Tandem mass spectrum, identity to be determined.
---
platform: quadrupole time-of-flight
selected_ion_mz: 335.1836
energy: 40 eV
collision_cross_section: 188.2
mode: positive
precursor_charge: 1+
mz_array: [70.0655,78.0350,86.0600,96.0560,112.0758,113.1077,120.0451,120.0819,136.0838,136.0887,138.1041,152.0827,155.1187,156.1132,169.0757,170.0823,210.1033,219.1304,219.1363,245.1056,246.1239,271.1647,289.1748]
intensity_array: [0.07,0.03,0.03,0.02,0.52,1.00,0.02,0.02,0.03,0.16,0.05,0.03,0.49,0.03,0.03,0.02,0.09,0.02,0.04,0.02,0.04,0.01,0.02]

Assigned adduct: [M+Na]+. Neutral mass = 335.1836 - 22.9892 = 312.1944 Da.
Accurate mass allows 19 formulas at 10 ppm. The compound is C18H24N4O (-2.0 ppm, 9 rings plus double bonds).
Which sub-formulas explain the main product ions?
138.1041 C7H12N3+, loss of C11H12NNaO
136.0887 C7H10N3+, loss of C11H14NNaO
113.1077 C6H13N2+, loss of C12H11N2NaO
112.0758 C6H10NO+, loss of C12H14N3Na
70.0655 C4H8N+, loss of C14H16N3NaO; pyrrolinium (proline/pyrrolidine immonium)
Substructures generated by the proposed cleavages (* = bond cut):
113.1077 *NC1CCN(C(*)C)C1
70.0655 *C1CCN(*)C1
Output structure CC(c1ccccc1)N1CCC(NC(=O)C(C)n2ccnc2)C1, formula C18H24N4O.
